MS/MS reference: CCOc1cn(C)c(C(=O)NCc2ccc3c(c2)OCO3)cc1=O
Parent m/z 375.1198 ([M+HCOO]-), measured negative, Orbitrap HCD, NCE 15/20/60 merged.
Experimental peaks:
mz 44.9978 ab 7 | mz 78.0347 ab 3 | mz 94.0298 ab 5 | mz 96.0455 ab 13 | mz 106.0299 ab 6 | mz 109.0170 ab 4 | mz 122.0249 ab 13 | mz 123.0327 ab 11 | mz 124.0404 ab 8 | mz 152.0713 ab 25 | mz 176.0347 ab 3 | mz 329.1141 ab 100
